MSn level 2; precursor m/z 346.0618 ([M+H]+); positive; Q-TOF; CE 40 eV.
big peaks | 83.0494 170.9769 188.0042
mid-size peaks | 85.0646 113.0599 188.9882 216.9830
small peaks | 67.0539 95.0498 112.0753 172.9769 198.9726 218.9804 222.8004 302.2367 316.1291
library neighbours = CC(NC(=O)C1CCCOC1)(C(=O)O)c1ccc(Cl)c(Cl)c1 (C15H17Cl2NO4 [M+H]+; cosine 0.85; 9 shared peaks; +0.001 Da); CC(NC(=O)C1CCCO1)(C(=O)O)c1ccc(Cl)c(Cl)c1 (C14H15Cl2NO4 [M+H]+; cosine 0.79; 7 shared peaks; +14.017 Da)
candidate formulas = C7H8F5N9S (+0.5 ppm), C15H17Cl2NO4 (+3.1 ppm), C9H17FN3O6PS (-4.2 ppm); 106 CHNOPSFCl formulas within 10 ppm
formula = C15H17Cl2NO4
fragments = 188.9882 C8H7Cl2O+, 188.0042 C8H8Cl2N+, 170.9769 C8H5Cl2+, 85.0646 C5H9O+, 83.0494 C5H7O+
smiles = C1C(C)OCC1C(=O)NC(C)(C(=O)O)c1ccc(Cl)c(Cl)c1
